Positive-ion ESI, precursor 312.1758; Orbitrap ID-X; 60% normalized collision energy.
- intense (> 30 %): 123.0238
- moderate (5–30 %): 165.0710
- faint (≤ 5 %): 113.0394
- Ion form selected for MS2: [M+H]+
- So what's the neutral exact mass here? 311.1685
- Empirical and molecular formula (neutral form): C20H22FNO
- Which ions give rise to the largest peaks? 165.0710 C10H10FO+, 123.0238 C7H4FO+
- How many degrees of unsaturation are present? 10
- Give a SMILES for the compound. O=C(CCCN1CCc2ccccc2CC1)c1ccc(F)cc1
- Compound: 1-(4-fluorophenyl)-4-(1,2,4,5-tetrahydro-3H-3-benzazepin-3-yl)butan-1-one
